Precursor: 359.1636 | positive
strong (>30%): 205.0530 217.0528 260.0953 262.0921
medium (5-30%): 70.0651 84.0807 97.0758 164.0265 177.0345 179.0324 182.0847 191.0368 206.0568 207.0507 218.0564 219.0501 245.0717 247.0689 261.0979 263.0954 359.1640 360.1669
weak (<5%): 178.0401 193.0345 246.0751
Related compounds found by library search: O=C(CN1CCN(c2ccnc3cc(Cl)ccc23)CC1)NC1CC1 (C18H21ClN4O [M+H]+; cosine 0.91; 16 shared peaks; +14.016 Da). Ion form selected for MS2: [M+H]+. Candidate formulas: C19H23ClN4O (+0.8 ppm), C12H25F2N4O4P (-5.1 ppm), C16H33Cl2O2P (-8.9 ppm); 74 CHNOPSFCl formulas within 10 ppm. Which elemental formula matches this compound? C19H23ClN4O. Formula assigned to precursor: C19H24ClN4O+. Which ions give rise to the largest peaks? 260.0953 C14H15ClN3+, 217.0528 C12H10ClN2+, 205.0530 C11H10ClN2+, 191.0368 C10H8ClN2+, 182.0847 C12H10N2+, 164.0265 C9H7ClN+, 84.0807 C5H10N+, 70.0651 C4H8N+. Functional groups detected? amide; tertiary amine; benzene ring; pyridine; piperazine; pyrrolidine; aryl chloride. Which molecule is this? 2-[4-(7-chloroquinolin-4-yl)piperazin-1-yl]-1-(pyrrolidin-1-yl)ethan-1-one. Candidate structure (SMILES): c1cc(N2CCN(CC(=O)N3CCCC3)CC2)c2ccc(Cl)cc2n1. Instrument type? Bruker timsTOF Pro 2. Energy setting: 40 eV. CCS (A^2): 191.3.
